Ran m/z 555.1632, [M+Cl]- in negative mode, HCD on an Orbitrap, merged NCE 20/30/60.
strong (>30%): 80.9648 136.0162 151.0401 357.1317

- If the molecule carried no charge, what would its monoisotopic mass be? 520.1945
- Write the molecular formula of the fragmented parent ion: C26H32ClO11-
- Can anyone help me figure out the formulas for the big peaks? 151.0401 C8H7O3-, 136.0162 C7H4O3-
- Annotation, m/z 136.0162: C7H4O3-
- Going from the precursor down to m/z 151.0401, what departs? C18H25ClO8
- Anyone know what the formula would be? C26H32O11
- What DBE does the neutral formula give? 11
- Class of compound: Lignans, neolignans and related compounds / Lignan glycosides
- Pathway, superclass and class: Shikimates and Phenylpropanoids / Lignans / Furofuranoid lignans
- Anyone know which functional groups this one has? phenol, alcohol, methoxy, glycoside, benzene ring
- Assigned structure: COc1cc(C2OCC3C(c4ccc(OC5OC(CO)C(O)C(O)C5O)c(OC)c4)OCC23)ccc1O
- What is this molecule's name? Symplocosin
